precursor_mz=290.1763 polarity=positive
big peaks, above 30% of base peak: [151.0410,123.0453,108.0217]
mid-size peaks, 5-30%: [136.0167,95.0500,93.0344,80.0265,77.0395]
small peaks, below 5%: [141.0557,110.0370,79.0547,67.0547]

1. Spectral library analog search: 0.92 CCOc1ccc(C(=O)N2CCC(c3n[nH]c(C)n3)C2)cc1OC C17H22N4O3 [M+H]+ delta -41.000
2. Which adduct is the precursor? [M+H-CH3OH]+
3. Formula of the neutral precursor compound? C18H27NO4
4. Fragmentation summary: 123.0453 C7H7O2+, 108.0217 C6H4O2+, 95.0500 C6H7O+, 93.0344 C6H5O+, 80.0265 C5H4O+, 77.0395 C6H5+
5. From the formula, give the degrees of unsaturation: 6
6. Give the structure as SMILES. COc1cc(C(=O)NCC(C)(OC)C2CC2)ccc1OC(C)C
7. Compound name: N-(2-cyclopropyl-2-methoxypropyl)-3-methoxy-4-(propan-2-yloxy)benzamide
8. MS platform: Bruker timsTOF Pro 2
9. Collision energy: 60 eV
